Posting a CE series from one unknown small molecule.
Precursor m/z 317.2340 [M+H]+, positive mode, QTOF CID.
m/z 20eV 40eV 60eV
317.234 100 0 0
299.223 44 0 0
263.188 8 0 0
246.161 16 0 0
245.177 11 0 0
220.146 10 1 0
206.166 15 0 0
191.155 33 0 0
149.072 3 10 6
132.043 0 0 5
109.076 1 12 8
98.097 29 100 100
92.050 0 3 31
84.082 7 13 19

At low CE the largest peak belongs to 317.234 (C18H29N4O+); by high CE, 98.097 (C6H12N+) is largest.
{"fragments": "299.223 C18H27N4+; 246.161 C14H20N3O+; 245.177 C14H21N4+; 206.166 C12H20N3+; 191.155 C12H19N2+; 149.072 C8H9N2O+; 109.076 C6H9N2+; 98.097 C6H12N+", "formula": "C18H28N4O", "smiles": "O=C(CNCC1CC1)N(Cc1ccccn1)C1CCCNCC1"}
